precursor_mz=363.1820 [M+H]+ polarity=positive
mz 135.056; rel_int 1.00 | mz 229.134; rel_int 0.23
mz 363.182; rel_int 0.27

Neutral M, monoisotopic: 362.1743
Formula: C21H22N4O2
Molecular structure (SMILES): Cc1cc(NC(=O)C2CCOC2c2cnn(Cc3ccccc3)c2)ccn1
Which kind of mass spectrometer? Bruker timsTOF Pro 2
Energy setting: 20 eV
Collision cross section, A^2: 188.6
